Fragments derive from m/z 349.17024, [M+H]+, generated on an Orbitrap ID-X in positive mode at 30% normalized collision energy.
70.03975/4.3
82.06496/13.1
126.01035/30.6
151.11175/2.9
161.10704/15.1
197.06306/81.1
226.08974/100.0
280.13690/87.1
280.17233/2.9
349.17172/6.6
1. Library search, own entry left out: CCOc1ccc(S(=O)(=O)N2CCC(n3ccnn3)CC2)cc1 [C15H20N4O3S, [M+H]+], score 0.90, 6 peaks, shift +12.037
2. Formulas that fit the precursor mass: C25H20N2 (+0.9 ppm), C15H29N2O3PS (-2.0 ppm), C17H24N4O2S (+2.8 ppm), C16H26ClF5 (-3.9 ppm), C13H24N4O7 (-4.4 ppm); 27 CHNOPSFCl formulas within 5 ppm
3. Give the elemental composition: C17H24N4O2S
4. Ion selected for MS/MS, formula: C17H25N4O2S+
5. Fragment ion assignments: 280.13690 C15H22NO2S+, 226.08974 C11H16NO2S+, 197.06306 C10H13O2S+, 82.06496 C5H8N+, 70.03975 C2H4N3+
6. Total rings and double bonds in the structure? 8
7. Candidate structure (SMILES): CC(C)(C)c1ccc(S(=O)(=O)N2CCC(n3nccn3)CC2)cc1
